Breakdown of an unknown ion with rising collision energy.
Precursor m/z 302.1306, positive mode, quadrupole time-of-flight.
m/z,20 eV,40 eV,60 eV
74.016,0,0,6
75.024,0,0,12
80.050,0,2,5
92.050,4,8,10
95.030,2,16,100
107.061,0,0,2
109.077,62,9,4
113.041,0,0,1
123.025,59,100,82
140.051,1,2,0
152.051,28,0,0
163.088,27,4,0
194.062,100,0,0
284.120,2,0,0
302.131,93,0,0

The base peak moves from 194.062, C10H9FNO2+, at the lowest energy to 95.030, C6H4F+, at the highest.
Question: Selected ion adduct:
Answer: [M+H]+
Question: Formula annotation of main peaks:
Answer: 194.062 C10H9FNO2+, 152.051 C8H7FNO+, 123.025 C7H4FO+, 95.030 C6H4F+
Question: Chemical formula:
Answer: C16H16FN3O2
Question: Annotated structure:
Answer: O=C(CCNC(=O)c1ccc(F)cc1)NCc1cccnc1
